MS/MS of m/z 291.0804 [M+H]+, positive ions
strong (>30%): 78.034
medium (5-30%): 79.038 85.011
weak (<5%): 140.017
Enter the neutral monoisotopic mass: 290.0725
Possible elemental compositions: C14H14N2O3S (+2.1 ppm), C7H17ClFN4O3P (+7.0 ppm), C10H20ClFO4S (-8.1 ppm); 54 CHNOPSFCl formulas within 10 ppm
Identify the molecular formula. C14H14N2O3S
Give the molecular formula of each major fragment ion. 78.034 C5H4N+
Can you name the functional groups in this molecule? ester, amide, pyridine, thiophene
Structure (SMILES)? CCOC(=O)c1sc(NC(=O)c2ccccn2)cc1C
MS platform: Bruker timsTOF Pro 2
Which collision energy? 60 eV
CCS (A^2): 164.2
